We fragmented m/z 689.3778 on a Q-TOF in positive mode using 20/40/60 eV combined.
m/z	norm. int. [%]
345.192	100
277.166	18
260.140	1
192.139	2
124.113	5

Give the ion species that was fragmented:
[2M+H]+
Which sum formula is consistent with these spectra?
C18H24N4O3
Assigned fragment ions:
345.192 C18H25N4O3+; 277.166 C14H21N4O2+; 124.113 C8H14N+
Structure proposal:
Cc1nc(C(=O)NCC2CC3CCC(C2)N3C(=O)C2CC2)cc(=O)[nH]1
